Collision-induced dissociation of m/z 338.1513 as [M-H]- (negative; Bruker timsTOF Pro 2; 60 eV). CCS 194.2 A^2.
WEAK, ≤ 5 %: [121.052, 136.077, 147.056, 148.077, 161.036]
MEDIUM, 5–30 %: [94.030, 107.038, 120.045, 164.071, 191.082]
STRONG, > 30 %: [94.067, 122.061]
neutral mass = 339.1583
precursor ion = C19H20N3O3-
fragments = 122.061 C7H8NO-; 94.067 C6H8N-; 94.030 C5H4NO-
formula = C19H21N3O3
rdbe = 11
groups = amide; benzene ring; pyridine; piperazine
smiles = CCc1cc(C(=O)N2CCN(C(=O)c3ccccc3)CC2)cc(=O)[nH]1
